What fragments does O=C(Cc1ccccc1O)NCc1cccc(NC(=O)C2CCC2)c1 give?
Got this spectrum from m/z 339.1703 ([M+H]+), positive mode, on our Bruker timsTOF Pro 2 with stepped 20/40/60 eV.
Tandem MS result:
77.038	34
79.054	36
91.055	24
106.066	226
107.050	64
115.055	22
117.058	23
117.070	34
132.081	38
145.096	24
146.061	22
146.072	28
160.076	75
174.067	379
188.108	999
205.134	118
257.129	43
321.159	30
339.170	22
CCS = 182.1
